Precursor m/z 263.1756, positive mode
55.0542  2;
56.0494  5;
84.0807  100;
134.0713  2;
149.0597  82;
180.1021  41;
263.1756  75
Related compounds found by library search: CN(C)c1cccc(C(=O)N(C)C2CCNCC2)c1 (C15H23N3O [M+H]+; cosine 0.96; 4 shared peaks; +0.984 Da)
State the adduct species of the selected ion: [M+H]+
Which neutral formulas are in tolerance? C15H22N2O2 (+0.7 ppm), C12H23FN2O3 (-3.6 ppm), C10H23ClN6 (+4.0 ppm); 4 CHNOPSFCl formulas within 5 ppm
Formula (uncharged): C15H22N2O2
Annotate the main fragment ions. 180.1021 C10H14NO2+, 149.0597 C9H9O2+, 84.0807 C5H10N+
SMILES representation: COc1cc(C(=O)N(C)C2CCNCC2)ccc1C
Which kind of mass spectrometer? Orbitrap ID-X
CE: 20% (normalized)
